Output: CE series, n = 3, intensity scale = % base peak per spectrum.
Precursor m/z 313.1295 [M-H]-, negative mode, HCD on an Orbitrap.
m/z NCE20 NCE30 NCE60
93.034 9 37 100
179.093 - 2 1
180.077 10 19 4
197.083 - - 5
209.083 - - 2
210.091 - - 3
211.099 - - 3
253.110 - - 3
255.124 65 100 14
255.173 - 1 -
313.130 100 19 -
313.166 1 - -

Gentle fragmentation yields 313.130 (C16H17N4O3-) as the main ion, while stronger fragmentation makes 93.034 (C6H5O-) the main ion.
From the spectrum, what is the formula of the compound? C16H18N4O3
Structure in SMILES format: O=C(COc1ccccc1)Nc1cnc(N2CCOCC2)nc1
Known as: N-[2-(MORPHOLIN-4-YL)PYRIMIDIN-5-YL]-2-PHENOXYACETAMIDE
